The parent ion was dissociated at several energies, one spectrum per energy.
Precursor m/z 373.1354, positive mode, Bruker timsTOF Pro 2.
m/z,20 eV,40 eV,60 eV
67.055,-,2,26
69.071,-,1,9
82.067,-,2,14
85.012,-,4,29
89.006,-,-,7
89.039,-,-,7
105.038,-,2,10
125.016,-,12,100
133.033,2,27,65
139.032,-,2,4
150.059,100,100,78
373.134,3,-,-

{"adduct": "[M+H]+", "fragments": "150.059 C5H12NO2S+, 133.033 C5H9O2S+, 85.012 C4H5S+, 82.067 C5H8N+, 67.055 C5H7+", "formula": "C17H25ClN2O3S", "smiles": "CC(C)C(CNC(=O)NCC1CCCS1(=O)=O)c1ccc(Cl)cc1"}
